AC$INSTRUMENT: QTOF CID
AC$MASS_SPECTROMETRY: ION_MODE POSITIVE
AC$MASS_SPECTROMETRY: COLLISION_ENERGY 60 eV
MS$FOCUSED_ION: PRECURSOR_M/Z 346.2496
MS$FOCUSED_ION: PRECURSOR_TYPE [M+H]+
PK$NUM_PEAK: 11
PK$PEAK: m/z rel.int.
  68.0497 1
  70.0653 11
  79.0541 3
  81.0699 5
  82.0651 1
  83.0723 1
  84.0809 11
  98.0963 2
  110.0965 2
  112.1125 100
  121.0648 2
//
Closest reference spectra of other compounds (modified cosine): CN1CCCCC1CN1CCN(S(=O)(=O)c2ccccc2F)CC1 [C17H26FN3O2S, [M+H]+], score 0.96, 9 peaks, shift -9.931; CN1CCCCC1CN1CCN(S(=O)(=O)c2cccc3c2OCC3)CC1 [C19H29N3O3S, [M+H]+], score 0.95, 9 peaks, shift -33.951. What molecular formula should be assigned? C20H31N3O2. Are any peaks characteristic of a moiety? 84.0809 = tetrahydropyridinium (piperidine type). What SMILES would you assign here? C1CN(CC2CCCCN2C)CCN1C(=O)Cc1cccc(OC)c1.
